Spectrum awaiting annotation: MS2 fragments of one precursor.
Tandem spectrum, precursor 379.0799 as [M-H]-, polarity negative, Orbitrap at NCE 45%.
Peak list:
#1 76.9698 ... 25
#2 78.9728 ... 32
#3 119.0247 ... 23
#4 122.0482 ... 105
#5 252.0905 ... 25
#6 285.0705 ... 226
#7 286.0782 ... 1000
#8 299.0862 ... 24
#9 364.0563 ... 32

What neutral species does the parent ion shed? CH3 (a methyl radical) to 364.0563
Elemental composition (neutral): C17H20N2O4S2
Please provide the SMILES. C1CCc2scc(C(=O)Nc3ccc(OC)c(NS(C)(=O)=O)c3)c2C1
